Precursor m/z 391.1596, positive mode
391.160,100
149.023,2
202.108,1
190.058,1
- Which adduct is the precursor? [M+H]+
- Candidate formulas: C13H31ClN4O3S2 (-0.7 ppm), C17H17F3N8 (-1.3 ppm), C18H30O5S2 (-2.9 ppm); 59 CHNOPSFCl formulas within 5 ppm
- Write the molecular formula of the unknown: C17H17F3N8
- Sum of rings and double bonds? 12
- Present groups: piperazine; imidazole; pyrimidine; trifluoromethyl
- Structural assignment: FC(F)(F)c1ccnc(N2CCN(c3ncnc4c3ncn4C3CC3)CC2)n1
- Instrument: Orbitrap ID-X
- Energy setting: NCE 20%
